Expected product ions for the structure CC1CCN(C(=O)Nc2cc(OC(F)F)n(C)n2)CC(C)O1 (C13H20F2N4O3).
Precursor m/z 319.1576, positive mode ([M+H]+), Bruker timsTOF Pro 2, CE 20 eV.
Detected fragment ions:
m/z (Th):
88.0765, 114.0558, 130.1233, 156.1028, 190.0430, 319.1581
Rel. Int.:
172, 74, 999, 134, 511, 855
ion:
C4H10NO+, C5H8NO2+, C7H16NO+, C8H14NO2+, C6H6F2N3O2+, C13H21F2N4O3+
Collision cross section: 174.0
